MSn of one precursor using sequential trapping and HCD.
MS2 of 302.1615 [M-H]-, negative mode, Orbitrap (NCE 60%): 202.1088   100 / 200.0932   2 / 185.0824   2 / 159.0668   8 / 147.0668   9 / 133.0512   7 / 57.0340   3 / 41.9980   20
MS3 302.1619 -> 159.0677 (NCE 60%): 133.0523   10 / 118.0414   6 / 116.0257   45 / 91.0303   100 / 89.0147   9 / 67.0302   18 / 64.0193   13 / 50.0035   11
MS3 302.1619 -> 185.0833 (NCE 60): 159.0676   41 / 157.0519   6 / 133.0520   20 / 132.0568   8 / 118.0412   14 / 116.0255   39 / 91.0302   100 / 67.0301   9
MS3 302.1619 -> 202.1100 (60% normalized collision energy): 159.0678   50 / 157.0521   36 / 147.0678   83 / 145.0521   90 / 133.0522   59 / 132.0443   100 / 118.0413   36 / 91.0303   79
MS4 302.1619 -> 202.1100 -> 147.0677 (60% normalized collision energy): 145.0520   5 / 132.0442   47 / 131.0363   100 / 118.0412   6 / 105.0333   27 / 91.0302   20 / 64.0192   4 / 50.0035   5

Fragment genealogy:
C15H20N5O2- -(C7H13NO2)-> C8H7N4-
C15H20N5O2- -(C5H11NO2)-> C10H9N4-
C15H20N5O2- -(C5H8O2)-> C10H12N5- -(C3H5N)-> C7H7N4-
- From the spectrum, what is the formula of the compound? C15H21N5O2
- Elucidated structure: CC(C)(C)OC(=O)N1CCN(c2ncnc3cc[nH]c23)CC1
